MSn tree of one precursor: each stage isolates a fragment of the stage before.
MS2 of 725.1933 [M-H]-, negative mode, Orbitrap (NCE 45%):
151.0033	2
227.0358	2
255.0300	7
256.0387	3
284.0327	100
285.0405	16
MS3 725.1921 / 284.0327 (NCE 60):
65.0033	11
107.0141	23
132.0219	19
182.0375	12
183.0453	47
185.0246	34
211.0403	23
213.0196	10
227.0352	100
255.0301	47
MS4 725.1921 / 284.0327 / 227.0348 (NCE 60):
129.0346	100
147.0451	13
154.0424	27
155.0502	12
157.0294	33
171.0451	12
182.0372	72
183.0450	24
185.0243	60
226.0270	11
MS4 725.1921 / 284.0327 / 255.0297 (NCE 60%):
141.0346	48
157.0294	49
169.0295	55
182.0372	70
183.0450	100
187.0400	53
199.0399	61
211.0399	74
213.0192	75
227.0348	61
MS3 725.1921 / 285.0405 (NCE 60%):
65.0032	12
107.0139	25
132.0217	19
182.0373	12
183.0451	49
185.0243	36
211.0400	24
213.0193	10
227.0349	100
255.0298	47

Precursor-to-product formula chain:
C32H37O19-, minus C17H29O13 gives C15H8O6-, minus CHO gives C14H7O5-
C32H37O19-, minus C17H28O13 gives C15H9O6-
Q: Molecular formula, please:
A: C32H38O19
Q: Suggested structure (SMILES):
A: CC1OC(OCC2OC(Oc3c(-c4ccc(O)cc4)oc4cc(O)cc(O)c4c3=O)C(OC3OCC(O)C(O)C3O)C(O)C2O)C(O)C(O)C1O
Q: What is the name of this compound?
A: Camelliaside B
Q: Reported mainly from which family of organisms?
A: Fabaceae
